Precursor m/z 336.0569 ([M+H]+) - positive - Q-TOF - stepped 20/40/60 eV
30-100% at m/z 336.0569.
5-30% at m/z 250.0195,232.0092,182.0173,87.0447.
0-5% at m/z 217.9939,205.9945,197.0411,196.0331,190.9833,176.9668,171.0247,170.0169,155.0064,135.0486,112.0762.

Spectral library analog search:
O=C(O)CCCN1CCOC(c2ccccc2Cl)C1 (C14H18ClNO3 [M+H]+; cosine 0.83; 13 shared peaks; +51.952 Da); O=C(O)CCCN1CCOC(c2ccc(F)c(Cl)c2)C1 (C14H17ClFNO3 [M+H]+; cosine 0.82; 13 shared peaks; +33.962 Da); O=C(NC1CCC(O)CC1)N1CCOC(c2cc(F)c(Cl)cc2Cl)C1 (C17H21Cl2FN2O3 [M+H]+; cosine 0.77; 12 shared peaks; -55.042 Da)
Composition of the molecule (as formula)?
C14H16Cl2FNO3
Functional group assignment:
carboxylic acid; tertiary amine; benzene ring; morpholine; aryl fluoride; aryl chloride
Best-matching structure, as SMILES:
O=C(O)CCCN1CCOC(c2cc(F)c(Cl)cc2Cl)C1
